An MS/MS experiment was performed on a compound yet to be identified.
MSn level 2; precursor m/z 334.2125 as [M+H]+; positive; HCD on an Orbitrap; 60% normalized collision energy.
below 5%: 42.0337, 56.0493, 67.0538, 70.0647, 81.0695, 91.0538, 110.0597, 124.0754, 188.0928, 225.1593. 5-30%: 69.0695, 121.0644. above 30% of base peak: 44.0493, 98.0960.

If [M+H]+ is correct, the neutral compound is 334.2125 - 1.0073 = 333.2052 Da.
5 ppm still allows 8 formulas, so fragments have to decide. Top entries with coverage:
C18H27N3O3 -0.1 ppm, 99%
C11H27N9OS -2.1 ppm, 99%
C12H28N7O2P +3.0 ppm, 99%
C11H24FN9O2 +4.6 ppm, 99%
Coverage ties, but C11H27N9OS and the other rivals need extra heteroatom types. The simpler C18H27N3O3 is right (-0.1 ppm; RDBE 7).
Product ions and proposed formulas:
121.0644 C8H9O+, loss of C10H19N3O2
98.0960 C6H12N+, loss of C12H16N2O3
81.0695 C6H9+, loss of C12H19N3O3
69.0695 C5H9+, loss of C13H19N3O3
56.0493 C3H6N+, loss of C15H22N2O3
44.0493 C2H6N+, loss of C16H22N2O3
Substructures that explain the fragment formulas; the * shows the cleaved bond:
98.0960 *CC1CCCN(*)C1
The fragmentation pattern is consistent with Cc1cc(OCC2CCCN(C(=O)NC3CCOCC3)C2)ccn1, formula C18H27N3O3.
